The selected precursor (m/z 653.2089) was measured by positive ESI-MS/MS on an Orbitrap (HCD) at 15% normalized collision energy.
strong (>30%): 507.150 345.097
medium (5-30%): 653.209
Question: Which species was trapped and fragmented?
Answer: [M+H]+
Question: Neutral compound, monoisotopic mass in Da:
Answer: 652.2003
Question: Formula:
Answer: C30H36O16
Question: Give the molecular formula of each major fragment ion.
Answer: 507.150 C24H27O12+, 345.097 C18H17O7+
Question: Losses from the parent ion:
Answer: C6H10O4 (an anhydro-deoxyhexose) to 507.150
Question: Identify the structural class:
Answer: Phenylpropanoids and polyketides > Flavonoids > Flavonoid glycosides
Question: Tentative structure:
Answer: COc1cc(-c2cc(=O)c3c(O)cc(OC4OC(COC5OC(C)C(O)C(O)C5O)C(O)C(O)C4O)cc3o2)cc(OC)c1OC
